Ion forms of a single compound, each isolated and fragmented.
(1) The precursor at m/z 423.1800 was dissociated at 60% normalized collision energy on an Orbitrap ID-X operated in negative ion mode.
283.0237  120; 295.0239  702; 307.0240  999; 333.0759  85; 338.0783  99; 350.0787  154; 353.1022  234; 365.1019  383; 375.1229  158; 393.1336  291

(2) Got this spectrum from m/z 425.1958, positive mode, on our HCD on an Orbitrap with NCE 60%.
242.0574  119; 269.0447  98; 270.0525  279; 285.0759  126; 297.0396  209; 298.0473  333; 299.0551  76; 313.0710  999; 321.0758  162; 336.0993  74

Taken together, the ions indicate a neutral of 424.1873 from 423.1800 as [M-H]-, 424.1885 from 425.1958 as [M+H]+.
Elemental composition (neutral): C25H28O6. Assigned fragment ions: from the [M-H]- precursor, 393.1336 C23H21O6-; 375.1229 C23H19O5-; 353.1022 C20H17O6-; 338.0783 C19H14O6-; 283.0237 C15H7O6-. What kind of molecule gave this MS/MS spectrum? Organoheterocyclic compounds > Benzopyrans. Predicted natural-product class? Shikimates and Phenylpropanoids; Xanthones. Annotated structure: COc1cc2oc3cc(O)c(CC=C(C)C)c(O)c3c(=O)c2c(CC=C(C)C)c1OC. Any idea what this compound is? Cowaxanthone B.
